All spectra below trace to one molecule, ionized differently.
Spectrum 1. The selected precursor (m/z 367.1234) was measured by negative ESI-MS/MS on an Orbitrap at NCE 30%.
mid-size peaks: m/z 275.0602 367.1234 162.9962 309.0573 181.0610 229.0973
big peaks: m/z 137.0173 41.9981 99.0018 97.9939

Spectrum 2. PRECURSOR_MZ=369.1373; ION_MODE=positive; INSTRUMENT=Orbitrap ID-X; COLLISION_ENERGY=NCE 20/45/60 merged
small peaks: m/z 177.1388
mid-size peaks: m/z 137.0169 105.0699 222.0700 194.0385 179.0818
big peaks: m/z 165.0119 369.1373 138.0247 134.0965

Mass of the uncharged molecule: 368.1307 from 367.1234 as [M-H]-; 368.1300 from 369.1373 as [M+H]+.
1. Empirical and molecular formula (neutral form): C19H20N4O2S
2. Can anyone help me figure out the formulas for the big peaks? from the [M+H]+ precursor, 165.0119 C7H5N2OS+; 138.0247 C6H6N2S+; 137.0169 C6H5N2S+; 134.0965 C9H12N+; 105.0699 C8H9+
3. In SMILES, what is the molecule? O=C1NCCCN(C(=O)Cc2csc3nccn23)C1Cc1ccccc1
